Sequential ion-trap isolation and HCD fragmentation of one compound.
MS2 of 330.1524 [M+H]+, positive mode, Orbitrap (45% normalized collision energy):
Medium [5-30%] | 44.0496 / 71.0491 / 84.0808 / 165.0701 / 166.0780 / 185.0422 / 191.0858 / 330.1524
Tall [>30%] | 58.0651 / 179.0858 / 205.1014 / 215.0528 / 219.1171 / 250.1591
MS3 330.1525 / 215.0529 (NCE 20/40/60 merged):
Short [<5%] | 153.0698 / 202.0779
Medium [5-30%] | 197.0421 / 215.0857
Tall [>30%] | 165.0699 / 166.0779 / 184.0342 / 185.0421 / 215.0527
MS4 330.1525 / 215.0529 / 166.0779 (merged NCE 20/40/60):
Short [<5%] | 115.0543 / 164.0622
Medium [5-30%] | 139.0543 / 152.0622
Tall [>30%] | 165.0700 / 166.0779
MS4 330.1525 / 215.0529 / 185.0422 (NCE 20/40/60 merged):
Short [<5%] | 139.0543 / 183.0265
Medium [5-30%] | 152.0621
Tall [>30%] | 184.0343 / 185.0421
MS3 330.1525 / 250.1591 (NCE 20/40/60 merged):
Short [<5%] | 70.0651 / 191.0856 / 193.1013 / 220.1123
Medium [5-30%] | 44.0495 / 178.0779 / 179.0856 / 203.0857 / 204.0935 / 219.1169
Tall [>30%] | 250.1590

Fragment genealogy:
C19H24NO2S+, minus C6H13NO gives C13H11OS+, minus HOS gives C13H10+
C19H24NO2S+, minus C6H13NO gives C13H11OS+, minus CH2O gives C12H9S+
C19H24NO2S+, minus CH4O2S gives C18H20N+
{"formula": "C19H23NO2S", "smiles": "C(CCN(C)C)C1c2ccccc2-c2ccccc2CS1(=O)=O", "name": "3-(6,6-dioxido-5,7-dihydrodibenzo[c,e]thiepin-5-yl)-N,N-dimethyl-1-propanamine"}
